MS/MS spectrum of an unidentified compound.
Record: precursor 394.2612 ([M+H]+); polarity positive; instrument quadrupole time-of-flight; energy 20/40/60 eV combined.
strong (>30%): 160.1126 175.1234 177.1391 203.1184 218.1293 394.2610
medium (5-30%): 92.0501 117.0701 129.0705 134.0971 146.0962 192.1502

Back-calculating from [M+H]+, 394.2612 - 1.0073 yields a neutral mass of 393.2539 Da.
Got 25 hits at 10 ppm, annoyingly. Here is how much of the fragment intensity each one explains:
C20H32FN5O2 -0.2 ppm, 100%
C21H36N3O2P -1.5 ppm, 100%
C22H36ClN3O -2.0 ppm, 100%
C23H31N5O +2.7 ppm, 100%
Result: C23H31N5O (+2.7 ppm, RDBE 11). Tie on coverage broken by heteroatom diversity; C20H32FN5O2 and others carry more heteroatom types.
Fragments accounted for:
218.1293 C12H16N3O+, loss of C11H16N2
203.1184 C12H15N2O+, loss of C11H17N3
192.1502 C11H18N3+, loss of C12H14N2O
177.1391 C11H17N2+, loss of C12H15N3O
175.1234 C11H15N2+, loss of C12H17N3O
160.1126 C11H14N+, loss of C12H18N4O
134.0971 C9H12N+, loss of C14H20N4O
129.0705 C10H9+, loss of C13H23N5O
92.0501 C6H6N+, loss of C17H26N4O
Candidate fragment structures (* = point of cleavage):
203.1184 *C(=O)NC1CCN(C)C1c1ccccc1
192.1502 *NC1CCN(Cc2ccncc2)CC1
160.1126 *C1CCN(C)C1c1ccccc1
134.0971 *CN(C)C(*)c1ccccc1
The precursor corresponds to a C23H31N5O species with structure C1CN(Cc2ccncc2)CCC1NC(=O)NC1CCN(C)C1c1ccccc1.
